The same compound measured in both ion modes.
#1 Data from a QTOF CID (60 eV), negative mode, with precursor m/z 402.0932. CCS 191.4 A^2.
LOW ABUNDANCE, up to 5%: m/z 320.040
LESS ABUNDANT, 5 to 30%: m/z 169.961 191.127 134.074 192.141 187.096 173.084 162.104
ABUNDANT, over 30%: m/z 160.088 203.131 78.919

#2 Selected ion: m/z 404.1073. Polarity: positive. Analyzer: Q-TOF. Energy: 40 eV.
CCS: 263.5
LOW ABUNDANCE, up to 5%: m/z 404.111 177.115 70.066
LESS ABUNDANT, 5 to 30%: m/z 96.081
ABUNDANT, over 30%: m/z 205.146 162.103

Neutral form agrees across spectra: 403.1005 from 402.0932 as [M-H]-; 403.1000 from 404.1073 as [M+H]+.
{"formula": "C18H22BrN5O", "fragments": "from the [M-H]- precursor, 203.131 C11H15N4-, 169.961 C6H5BrN-, 160.088 C9H10N3-, 134.074 C7H8N3-, 78.919 Br-", "name": "N-(4-bromophenyl)-2-[4-(5-cyclopropyl-1H-1,2,4-triazol-3-yl)piperidin-1-yl]acetamide", "smiles": "O=C(CN1CCC(c2n[nH]c(C3CC3)n2)CC1)Nc1ccc(Br)cc1"}
